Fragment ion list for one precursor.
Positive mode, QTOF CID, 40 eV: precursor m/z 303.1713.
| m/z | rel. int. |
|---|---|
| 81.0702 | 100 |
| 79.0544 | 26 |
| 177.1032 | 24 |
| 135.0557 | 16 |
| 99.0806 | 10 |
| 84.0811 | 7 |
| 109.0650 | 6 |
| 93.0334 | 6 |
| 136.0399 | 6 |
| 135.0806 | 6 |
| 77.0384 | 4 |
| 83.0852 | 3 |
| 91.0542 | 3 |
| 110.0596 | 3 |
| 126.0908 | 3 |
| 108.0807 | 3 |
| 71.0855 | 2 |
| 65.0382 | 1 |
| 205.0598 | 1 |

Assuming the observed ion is [M+H]+, M is 303.1713 - 1.0073 = 302.1640 Da.
The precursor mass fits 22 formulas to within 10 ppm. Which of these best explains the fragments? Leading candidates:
C10H22N8OS +1.0 ppm, 100%
C17H22N2O3 +3.2 ppm, 100%
C11H23N6O2P +6.7 ppm, 100%
C10H19FN8O2 +8.4 ppm, 100%
Tie-break: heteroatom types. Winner C17H22N2O3 (+3.2 ppm, RDBE 8); runner-up C10H22N8OS needs more element kinds.
Fragment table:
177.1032 C10H13N2O+, loss of C7H10O2
136.0399 C7H6NO2+, loss of C10H17NO
135.0806 C9H11O+, loss of C8H12N2O2
135.0557 C7H7N2O+, loss of C10H16O2
109.0650 C7H9O+, loss of C10H14N2O2
99.0806 C6H11O+, loss of C11H12N2O2
93.0334 C6H5O+, loss of C11H18N2O2
81.0702 C6H9+, loss of C11H14N2O3
79.0544 C6H7+, loss of C11H16N2O3
These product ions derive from CCCOc1cccc(-c2noc(C3CCC(C)(C)O3)n2)c1, molecular formula C17H22N2O3.
